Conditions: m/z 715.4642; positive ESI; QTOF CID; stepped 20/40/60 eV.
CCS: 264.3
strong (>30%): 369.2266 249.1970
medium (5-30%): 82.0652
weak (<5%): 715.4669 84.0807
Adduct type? [2M+Na]+
Which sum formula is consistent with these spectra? C19H30N4O2
Q: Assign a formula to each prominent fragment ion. 369.2266 C19H30N4NaO2+, 249.1970 C15H25N2O+, 82.0652 C5H8N+
Structure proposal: C1CCN(C(=O)CN2CCCC2c2noc(CC)n2)C2CCCCC12
